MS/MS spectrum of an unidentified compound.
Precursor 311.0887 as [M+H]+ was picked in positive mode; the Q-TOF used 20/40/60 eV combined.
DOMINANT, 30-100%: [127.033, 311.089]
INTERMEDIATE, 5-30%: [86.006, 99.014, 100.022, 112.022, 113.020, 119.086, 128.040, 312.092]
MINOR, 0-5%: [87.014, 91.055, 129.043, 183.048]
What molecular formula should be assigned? C14H18N2O2S2. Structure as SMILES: Cc1cc(C)c(S(=O)(=O)NCc2cnc(C)s2)c(C)c1.
